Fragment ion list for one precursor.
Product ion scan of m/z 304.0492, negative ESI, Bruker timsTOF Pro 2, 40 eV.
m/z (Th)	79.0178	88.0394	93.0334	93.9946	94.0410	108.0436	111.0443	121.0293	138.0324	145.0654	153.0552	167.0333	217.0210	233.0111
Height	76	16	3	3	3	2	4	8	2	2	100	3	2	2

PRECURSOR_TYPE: [M-H]-. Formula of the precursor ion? C11H14NO7S-. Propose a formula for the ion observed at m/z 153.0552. C8H9O3-. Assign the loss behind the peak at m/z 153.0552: C3H5NO4S. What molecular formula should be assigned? C11H15NO7S. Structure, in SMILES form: COC(=O)c1c(C)oc(C)c1S(=O)(=O)N(C)CC(=O)O. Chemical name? 2-[N-methyl-4-(methoxycarbonyl)-2,5-dimethylfuran-3-sulfonamido]acetic acid.
